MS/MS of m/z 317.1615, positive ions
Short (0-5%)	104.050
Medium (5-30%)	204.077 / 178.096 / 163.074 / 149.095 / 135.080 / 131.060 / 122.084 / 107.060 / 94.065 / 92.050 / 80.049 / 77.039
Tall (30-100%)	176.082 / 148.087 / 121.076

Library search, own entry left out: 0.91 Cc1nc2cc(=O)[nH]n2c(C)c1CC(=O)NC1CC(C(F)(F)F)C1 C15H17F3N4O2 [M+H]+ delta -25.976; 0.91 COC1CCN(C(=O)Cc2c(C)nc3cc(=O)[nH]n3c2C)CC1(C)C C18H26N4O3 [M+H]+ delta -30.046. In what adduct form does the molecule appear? [M+H]+. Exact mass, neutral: 316.1535. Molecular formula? C16H20N4O3. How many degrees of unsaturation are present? 9. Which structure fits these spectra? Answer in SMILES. Cc1nc2cc(=O)[nH]n2c(C)c1CC(=O)N1CCC2CC2(O)C1. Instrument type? Bruker timsTOF Pro 2. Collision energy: 60 eV. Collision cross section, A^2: 176.4.
